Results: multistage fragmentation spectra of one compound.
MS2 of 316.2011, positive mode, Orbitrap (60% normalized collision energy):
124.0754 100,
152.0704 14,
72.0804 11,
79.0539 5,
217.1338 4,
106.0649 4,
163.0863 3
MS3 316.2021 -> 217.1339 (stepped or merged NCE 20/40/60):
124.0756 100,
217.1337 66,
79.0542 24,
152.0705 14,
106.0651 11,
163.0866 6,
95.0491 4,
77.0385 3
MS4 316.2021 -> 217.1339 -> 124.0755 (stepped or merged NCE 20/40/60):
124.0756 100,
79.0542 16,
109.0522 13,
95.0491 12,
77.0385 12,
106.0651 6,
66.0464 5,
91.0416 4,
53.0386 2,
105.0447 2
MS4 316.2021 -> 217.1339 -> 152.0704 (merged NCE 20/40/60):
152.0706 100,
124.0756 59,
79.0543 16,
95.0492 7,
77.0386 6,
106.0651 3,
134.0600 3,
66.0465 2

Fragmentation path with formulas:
C18H26N3O2+ -(C5H9NO)-> C13H17N2O+ -(C6H7N)-> C7H10NO+
adduct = [M+H]+
formula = C18H25N3O2
smiles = C1CCN(C(=O)C2CCN(C(=O)c3cc(CC)ccn3)CC2)C1
